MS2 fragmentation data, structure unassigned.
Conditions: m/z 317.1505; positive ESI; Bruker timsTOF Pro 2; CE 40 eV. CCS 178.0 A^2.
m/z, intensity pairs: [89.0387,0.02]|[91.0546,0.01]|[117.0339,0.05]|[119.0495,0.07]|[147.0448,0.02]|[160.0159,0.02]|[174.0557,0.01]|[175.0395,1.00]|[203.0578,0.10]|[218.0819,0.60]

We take [M+H]+, so the intact neutral weighs 317.1505 - 1.0073 = 316.1432 Da.
We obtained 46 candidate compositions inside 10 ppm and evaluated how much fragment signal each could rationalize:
C10H20N8O2S +0.7 ppm, 93%
C17H20N2O4 +2.9 ppm, 100%
C15H22F2N2OS +3.6 ppm, 98%
C12H21ClN6O2 +5.6 ppm, 90%
C8H19F3N8S +8.5 ppm, 98%
C17H20N2O4 is favoured by the fragmentation data (+2.9 ppm; RDBE 9).
How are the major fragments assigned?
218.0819 C12H12NO3+, loss of C5H9NO
203.0578 C11H9NO3+, loss of C6H12NO
175.0395 C10H7O3+, loss of C7H14N2O
119.0495 C8H7O+, loss of C9H14N2O3
117.0339 C8H5O+, loss of C9H16N2O3
Fragment-to-structure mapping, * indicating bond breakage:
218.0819 *CCN(*)C(=O)c1cc2cccc(OC)c2o1
203.0578 *CN(*)C(=O)c1cc2cccc(OC)c2o1
175.0395 *C(=O)c1cc2cccc(OC)c2o1
119.0495 *c1cc2cccc(*)c2o1
Our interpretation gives 4-(7-methoxy-1-benzofuran-2-carbonyl)-3-propylpiperazin-2-one (C17H20N2O4): CCCC1C(=O)NCCN1C(=O)c1cc2cccc(OC)c2o1
